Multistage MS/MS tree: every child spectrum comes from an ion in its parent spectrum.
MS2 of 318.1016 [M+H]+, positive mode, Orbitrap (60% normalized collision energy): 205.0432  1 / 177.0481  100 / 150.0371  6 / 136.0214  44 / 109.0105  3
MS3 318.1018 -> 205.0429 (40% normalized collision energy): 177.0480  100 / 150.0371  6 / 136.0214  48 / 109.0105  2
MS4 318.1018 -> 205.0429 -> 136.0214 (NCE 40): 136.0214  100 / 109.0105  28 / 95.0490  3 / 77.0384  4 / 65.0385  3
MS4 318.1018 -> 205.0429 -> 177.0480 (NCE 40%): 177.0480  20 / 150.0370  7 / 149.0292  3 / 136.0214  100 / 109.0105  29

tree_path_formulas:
C14H16N5O2S+ -(C4H7N3O)-> C10H9N2OS+ -(C3H3NO)-> C7H6NS+
C14H16N5O2S+ -(C4H7N3O)-> C10H9N2OS+ -(CO)-> C9H9N2S+
Formula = C14H15N5O2S
Smiles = n1c(C)noc1CNC(=O)CN(C)c1nc2ccccc2s1
